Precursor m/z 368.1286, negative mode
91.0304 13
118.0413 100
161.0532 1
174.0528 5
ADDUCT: [M-H]-
NEUTRAL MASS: 369.1356
CANDIDATE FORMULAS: C19H20ClN5O (+0.6 ppm), C20H23N3S2 (+6.9 ppm), C12H25ClN5O4P (+7.1 ppm); 89 CHNOPSFCl formulas within 10 ppm
FORMULA: C19H20ClN5O
FRAGMENTS: 118.0413 C6H4N3-
GROUPS: amide; tertiary amine; benzene ring; pyridine; pyrrolidine; aryl chloride
NAME: N-[2-(3-chlorophenyl)-2-(pyrrolidin-1-yl)ethyl]-[1,2,4]triazolo[4,3-a]pyridine-6-carboxamide
SMILES: N(CC(c1cccc(Cl)c1)N1CCCC1)C(=O)c1ccc2nncn2c1
INSTRUMENT: Bruker timsTOF Pro 2
COLLISION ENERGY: 40 eV
CCS: 194.9
